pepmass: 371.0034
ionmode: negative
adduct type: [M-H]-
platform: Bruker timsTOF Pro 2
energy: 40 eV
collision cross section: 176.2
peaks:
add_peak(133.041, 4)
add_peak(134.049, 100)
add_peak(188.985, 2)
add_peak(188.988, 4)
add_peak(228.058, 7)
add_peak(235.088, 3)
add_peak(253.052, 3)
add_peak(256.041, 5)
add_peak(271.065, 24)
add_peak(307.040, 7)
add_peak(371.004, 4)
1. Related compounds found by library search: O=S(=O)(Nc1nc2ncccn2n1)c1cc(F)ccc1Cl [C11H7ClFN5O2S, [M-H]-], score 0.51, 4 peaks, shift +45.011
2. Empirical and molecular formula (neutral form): C15H14Cl2N2O3S
3. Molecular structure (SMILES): Cc1cc(Cl)c(C)c(S(=O)(=O)Nc2cccc(C(N)=O)c2)c1Cl
